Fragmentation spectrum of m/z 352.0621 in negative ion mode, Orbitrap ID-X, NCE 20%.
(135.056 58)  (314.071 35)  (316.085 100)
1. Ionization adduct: [M+Cl]-
2. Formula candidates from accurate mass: C16H16ClN3O2 (-1.3 ppm), C7H18ClFN7O2P (-1.6 ppm), C11H16ClF4N3O (+2.8 ppm), C17H11N5O2 (+4.5 ppm); 24 CHNOPSFCl formulas within 5 ppm
3. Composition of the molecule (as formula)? C16H16ClN3O2
4. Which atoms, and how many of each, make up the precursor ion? C16H16Cl2N3O2-
5. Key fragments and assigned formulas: 316.085 C16H15ClN3O2-, 135.056 C7H7N2O-
6. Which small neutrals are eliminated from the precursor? ClH (hydrogen chloride) to 316.085
7. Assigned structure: O=C(NCCn1cnc(C2CC2)cc1=O)c1ccc(Cl)cc1
